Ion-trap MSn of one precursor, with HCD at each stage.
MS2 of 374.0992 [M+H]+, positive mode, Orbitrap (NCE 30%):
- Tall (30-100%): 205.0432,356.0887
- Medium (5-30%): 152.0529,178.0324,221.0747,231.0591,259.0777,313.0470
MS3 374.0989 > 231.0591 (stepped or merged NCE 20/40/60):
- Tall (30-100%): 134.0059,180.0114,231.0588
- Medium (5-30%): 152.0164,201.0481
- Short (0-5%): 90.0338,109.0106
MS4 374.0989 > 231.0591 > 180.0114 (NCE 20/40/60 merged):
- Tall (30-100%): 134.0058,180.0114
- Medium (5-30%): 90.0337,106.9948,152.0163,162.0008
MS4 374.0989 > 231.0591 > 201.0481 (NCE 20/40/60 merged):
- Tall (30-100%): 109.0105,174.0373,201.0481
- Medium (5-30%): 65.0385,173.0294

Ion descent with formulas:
C18H20N3O2S2+ -(C6H9NOS)-> C12H11N2OS+ -(CH2O)-> C11H9N2S+
- What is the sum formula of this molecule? C18H19N3O2S2
- Annotated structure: O=C(c1nc2ccccc2s1)N1CCN(CC(O)c2cccs2)CC1
